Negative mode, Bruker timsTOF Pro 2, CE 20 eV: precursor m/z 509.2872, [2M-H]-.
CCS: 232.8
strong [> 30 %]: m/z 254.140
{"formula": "C13H21NO4", "fragments": "254.140 C13H20NO4-", "rdbe": "4"}
